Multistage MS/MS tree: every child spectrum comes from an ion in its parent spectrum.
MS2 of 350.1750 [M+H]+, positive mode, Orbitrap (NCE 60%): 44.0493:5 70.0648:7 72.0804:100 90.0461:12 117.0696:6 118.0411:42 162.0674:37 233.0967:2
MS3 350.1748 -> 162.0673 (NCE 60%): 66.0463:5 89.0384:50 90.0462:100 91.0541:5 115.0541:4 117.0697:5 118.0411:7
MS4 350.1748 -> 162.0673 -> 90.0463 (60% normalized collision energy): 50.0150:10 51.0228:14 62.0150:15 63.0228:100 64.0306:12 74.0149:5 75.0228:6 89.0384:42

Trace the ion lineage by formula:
C22H24NO3+ -(C12H14NO)-> C10H10O2+ -(C3H4O2)-> C7H6+
{"formula": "C22H23NO3", "smiles": "c1cc(C(=O)OCCN(C)C)ccc1COc1cccc2ccccc12", "name": "2-(dimethylamino)ethyl 4-[(1-naphthyloxy)methyl]benzoate"}
